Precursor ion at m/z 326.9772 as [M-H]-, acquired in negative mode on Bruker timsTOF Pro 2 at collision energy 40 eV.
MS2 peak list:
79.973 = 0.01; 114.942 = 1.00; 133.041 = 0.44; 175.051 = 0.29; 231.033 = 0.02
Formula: C13H10Cl2N2O2S
Smiles: CC(=O)Nc1cccc(NC(=O)c2cc(Cl)sc2Cl)c1
Name: 2,5-dichloro-N-(3-acetamidophenyl)thiophene-3-carboxamide
